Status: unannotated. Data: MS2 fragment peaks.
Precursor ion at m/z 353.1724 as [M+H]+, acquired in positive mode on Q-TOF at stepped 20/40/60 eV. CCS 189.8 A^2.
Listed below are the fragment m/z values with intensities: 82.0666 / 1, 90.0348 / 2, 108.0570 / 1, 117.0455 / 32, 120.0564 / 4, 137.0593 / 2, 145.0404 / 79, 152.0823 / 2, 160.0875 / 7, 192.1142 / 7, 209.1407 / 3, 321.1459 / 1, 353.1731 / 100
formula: C18H20N6O2
smiles: COC1CC(CNC(=O)c2cnc3[nH]ccc3c2)N(c2ccncn2)C1
